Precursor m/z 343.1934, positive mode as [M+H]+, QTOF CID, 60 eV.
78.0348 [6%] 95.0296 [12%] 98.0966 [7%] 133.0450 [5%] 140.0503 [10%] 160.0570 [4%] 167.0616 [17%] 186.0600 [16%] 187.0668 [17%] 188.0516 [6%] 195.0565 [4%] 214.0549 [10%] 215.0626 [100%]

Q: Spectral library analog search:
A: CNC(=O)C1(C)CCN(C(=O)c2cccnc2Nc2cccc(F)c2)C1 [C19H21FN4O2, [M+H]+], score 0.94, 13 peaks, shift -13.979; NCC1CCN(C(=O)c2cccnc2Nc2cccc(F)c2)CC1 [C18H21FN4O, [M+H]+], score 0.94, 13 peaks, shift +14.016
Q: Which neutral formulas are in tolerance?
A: C19H23FN4O (+1.6 ppm), C9H24F2N10S (-3.8 ppm), C22H22N4 (+4.9 ppm), C14H32ClN2O3P (+6.5 ppm), C15H29ClF2N2O2 (-7.1 ppm); 43 CHNOPSFCl formulas within 10 ppm
Q: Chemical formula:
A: C19H23FN4O
Q: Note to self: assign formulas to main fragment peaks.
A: 215.0626 C12H8FN2O+, 187.0668 C11H8FN2+, 186.0600 C11H7FN2+
Q: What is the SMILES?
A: CNCC1CCCN(C(=O)c2cccnc2Nc2cccc(F)c2)C1
